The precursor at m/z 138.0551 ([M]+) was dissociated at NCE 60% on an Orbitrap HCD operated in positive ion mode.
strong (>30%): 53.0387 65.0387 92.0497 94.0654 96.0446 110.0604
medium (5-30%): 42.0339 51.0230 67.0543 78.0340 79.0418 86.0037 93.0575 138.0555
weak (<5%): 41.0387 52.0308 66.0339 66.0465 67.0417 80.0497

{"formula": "C7H8NO2+", "fragments": "110.0604 C6H8NO+; 96.0446 C5H6NO+; 94.0654 C6H8N+; 93.0575 C6H7N+; 92.0497 C6H6N+", "neutral_losses": "CO (carbon monoxide) to 110.0604, CO2 (carbon dioxide) to 94.0654, CH2O2 (formic acid (or H2O + CO)) to 92.0497", "np_class": "Alkaloids > Nicotinic acid alkaloids > Pyridine alkaloids", "groups": "carboxylic acid, pyridine", "smiles": "C[n+]1cccc(C(=O)O)c1", "name": "Trigonelline", "reported_from": "Coffea arabica, Schumanniophyton magnificum and others"}
